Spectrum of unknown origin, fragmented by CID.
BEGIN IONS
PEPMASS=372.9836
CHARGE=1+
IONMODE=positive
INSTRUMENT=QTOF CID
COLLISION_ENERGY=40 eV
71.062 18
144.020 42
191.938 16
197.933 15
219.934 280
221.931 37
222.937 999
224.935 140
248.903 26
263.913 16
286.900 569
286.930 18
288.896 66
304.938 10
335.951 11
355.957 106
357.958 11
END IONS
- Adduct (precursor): [M+H]+
- neutral_monoisotopic_mass: 371.9755
- Precursor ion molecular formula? C11H13BrF3N2O2S+
- Annotate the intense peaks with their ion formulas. 355.957 C11H10BrF3NO2S+; 286.900 C7H3BrF3O2S+; 222.937 C7H3BrF3+
- Interpret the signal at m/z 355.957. C11H10BrF3NO2S+
- Losses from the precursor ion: H3N (ammonia) to 355.957
- Based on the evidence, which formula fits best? C11H12BrF3N2O2S
- How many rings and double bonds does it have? 5
- Which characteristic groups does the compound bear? primary amine; sulfonamide; benzene ring; pyrrolidine; trifluoromethyl; aryl bromide
- Tentative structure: NC1CCN(S(=O)(=O)c2ccc(Br)cc2C(F)(F)F)C1
